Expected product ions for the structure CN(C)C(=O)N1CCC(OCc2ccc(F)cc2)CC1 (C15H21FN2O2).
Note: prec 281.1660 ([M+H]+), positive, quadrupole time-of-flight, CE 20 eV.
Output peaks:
strong (>30%): 109.0451 [C7H6F+]
medium (5-30%): 192.1188 [C12H15FN+] 171.1132 [C8H15N2O2+] 155.1182 [C8H15N2O+] 128.0711 [C6H10NO2+] 110.0605 [C6H8NO+] 101.0714 [C4H9N2O+] 72.0449 [C3H6NO+]
weak (<5%): 281.1660 [C15H22FN2O2+] 84.0813 [C5H10N+]
